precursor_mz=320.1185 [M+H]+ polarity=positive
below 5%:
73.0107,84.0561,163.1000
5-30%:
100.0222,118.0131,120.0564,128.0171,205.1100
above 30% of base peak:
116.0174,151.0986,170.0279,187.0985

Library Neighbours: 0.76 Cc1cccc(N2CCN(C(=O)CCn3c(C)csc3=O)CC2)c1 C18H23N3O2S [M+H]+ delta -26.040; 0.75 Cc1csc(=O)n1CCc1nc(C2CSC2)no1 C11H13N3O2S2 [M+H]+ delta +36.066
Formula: C14H17N5O2S
Fragments: 205.1100 C10H13N4O+, 187.0985 C10H11N4+, 170.0279 C7H8NO2S+, 151.0986 C7H11N4+, 128.0171 C5H6NOS+, 120.0564 C6H6N3+, 116.0174 C4H6NOS+, 100.0222 C4H6NS+
Rdbe: 9
Name: N-[1-(3-cyanopropyl)-1H-pyrazol-3-yl]-3-(4-methyl-2-oxo-2,3-dihydro-1,3-thiazol-3-yl)propanamide
Smiles: Cc1csc(=O)n1CCC(=O)Nc1ccn(CCCC#N)n1
Instrument: Bruker timsTOF Pro 2
Collision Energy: 40 eV
Ccs: 172.9
